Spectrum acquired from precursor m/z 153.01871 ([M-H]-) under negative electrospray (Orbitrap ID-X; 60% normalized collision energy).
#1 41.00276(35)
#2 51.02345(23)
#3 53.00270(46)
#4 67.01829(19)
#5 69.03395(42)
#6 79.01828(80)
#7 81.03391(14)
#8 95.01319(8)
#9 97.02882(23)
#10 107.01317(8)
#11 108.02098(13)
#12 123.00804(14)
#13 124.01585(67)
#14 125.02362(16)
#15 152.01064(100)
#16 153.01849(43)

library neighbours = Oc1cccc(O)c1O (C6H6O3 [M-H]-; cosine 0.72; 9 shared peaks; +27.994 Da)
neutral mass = 154.0266
candidate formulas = C5H8F2OS (-2.6 ppm), C7H6O4 (-4.0 ppm), C8H7FS (+4.8 ppm)
formula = C7H6O4
name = 3,4,5-Trihydroxybenzaldehyde
smiles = Oc1cc(C=O)cc(O)c1O
main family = Fabaceae
